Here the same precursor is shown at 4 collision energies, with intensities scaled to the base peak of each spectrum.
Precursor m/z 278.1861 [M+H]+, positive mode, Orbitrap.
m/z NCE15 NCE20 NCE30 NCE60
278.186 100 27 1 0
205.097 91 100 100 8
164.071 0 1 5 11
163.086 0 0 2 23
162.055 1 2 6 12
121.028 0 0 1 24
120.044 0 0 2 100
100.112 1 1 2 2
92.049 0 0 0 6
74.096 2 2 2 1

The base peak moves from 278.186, C15H24N3O2+, at the lowest energy to 120.044, C7H6NO+, at the highest.
Annotate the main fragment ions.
205.097 C11H13N2O2+; 164.071 C9H10NO2+; 163.086 C9H11N2O+; 162.055 C9H8NO2+; 120.044 C7H6NO+
Formula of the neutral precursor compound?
C15H23N3O2
Which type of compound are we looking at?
Benzoic acids and derivatives
Q: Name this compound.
N-Acetylprocainamide
In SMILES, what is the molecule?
CCN(CC)CCNC(=O)c1ccc(NC(C)=O)cc1
